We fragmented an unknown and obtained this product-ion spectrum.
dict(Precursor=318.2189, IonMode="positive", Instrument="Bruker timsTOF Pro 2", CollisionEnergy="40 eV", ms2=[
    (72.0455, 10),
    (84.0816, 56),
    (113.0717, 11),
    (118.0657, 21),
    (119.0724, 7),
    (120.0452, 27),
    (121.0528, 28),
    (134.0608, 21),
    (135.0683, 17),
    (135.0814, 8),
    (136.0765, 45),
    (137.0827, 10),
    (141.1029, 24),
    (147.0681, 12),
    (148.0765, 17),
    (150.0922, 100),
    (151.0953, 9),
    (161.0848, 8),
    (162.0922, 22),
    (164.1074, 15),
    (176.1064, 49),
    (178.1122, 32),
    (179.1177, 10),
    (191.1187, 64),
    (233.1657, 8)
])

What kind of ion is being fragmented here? [M+H]+. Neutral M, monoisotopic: 317.2103. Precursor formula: C18H28N3O2+. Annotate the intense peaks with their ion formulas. 191.1187 C11H15N2O+, 176.1064 C11H14NO+, 150.0922 C9H12NO+, 136.0765 C8H10NO+, 84.0816 C5H10N+. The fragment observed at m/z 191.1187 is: C11H15N2O+. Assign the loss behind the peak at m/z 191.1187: C7H13NO. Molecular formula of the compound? C18H27N3O2. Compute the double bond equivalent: 7. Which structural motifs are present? amide; methoxy; tertiary amine; aniline nitrogen; benzene ring. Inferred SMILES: C1(C)CCN(c2ccccc2OC)CCN1CC(=O)NC1CC1.
